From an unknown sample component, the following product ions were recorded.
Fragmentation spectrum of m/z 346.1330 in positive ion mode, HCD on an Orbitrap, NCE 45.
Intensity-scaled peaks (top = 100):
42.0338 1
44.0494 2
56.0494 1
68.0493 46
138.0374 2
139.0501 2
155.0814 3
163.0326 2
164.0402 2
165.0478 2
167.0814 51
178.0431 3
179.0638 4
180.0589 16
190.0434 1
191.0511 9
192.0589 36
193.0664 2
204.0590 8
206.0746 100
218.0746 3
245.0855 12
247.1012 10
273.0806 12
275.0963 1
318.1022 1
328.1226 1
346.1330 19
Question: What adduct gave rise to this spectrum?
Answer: [M+H]+
Question: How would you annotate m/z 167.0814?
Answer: C8H11N2O2+
Question: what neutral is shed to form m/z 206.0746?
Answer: C6H8N2O2
Question: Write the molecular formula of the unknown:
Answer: C16H19N5O2S
Question: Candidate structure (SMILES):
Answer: CCc1cc2c(N3CCN4C(=O)N(CC)C(=O)C4C3)ncnc2s1
